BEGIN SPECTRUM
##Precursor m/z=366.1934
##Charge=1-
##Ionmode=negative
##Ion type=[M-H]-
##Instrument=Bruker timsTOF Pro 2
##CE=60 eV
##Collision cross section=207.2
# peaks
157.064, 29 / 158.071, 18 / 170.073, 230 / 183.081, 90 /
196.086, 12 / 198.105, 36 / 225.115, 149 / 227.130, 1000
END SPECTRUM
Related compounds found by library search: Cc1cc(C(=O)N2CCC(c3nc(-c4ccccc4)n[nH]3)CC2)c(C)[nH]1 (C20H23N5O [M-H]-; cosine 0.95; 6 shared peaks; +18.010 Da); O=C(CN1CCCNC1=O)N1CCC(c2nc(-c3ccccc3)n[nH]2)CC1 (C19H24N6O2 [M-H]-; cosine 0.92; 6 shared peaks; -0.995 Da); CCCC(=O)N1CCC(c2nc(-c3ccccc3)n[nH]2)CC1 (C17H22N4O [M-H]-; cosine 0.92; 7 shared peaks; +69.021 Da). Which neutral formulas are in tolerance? C20H25N5O2 (-0.4 ppm), C15H28F3N5S (-2.9 ppm), C19H29NO6 (+3.2 ppm), C13H30N5O5P (+6.0 ppm), C14H27F2N5O4 (-6.6 ppm); 33 CHNOPSFCl formulas within 10 ppm. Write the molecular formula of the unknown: C20H25N5O2. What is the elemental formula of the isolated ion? C20H24N5O2-. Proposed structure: O=C1CCC(CCC(=O)N2CCC(c3nc(-c4ccccc4)n[nH]3)CC2)N1.
